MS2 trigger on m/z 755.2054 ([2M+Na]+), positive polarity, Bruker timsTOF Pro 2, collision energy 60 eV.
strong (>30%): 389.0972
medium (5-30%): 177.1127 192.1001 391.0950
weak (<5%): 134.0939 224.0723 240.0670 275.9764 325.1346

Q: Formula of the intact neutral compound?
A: C17H22N2O3S2
Q: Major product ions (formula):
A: 240.0670 C9H15NNaO3S+
Q: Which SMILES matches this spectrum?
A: O=C(CS(=O)(=O)Cc1nc2ccccc2s1)N1CCCCCCC1
